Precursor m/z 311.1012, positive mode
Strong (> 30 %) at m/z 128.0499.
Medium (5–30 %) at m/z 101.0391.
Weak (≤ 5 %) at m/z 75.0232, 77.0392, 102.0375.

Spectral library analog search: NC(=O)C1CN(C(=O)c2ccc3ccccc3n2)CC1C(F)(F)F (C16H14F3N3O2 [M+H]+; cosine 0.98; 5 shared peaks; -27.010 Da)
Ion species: [M+H]+
Chemical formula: C15H13F3N2O2
What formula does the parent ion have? C15H14F3N2O2+
Identify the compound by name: 1-(quinoline-2-carbonyl)-3-(trifluoromethyl)pyrrolidin-3-ol
Putative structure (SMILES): O=C(c1ccc2ccccc2n1)N1CCC(O)(C(F)(F)F)C1
MS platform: Bruker timsTOF Pro 2
CE: 60 eV
Collision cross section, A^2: 164.5
